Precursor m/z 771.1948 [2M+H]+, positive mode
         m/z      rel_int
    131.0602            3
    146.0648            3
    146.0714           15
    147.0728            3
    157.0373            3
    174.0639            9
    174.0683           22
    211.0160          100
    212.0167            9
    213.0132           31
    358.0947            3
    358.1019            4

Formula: C18H16ClN5O3
Smiles: Cc1c(NC(=O)c2cc(Cl)c3c(c2)OCCCO3)cccc1-n1cnnn1
Instrument: Bruker timsTOF Pro 2
Collision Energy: 60 eV
Ccs: 281.2
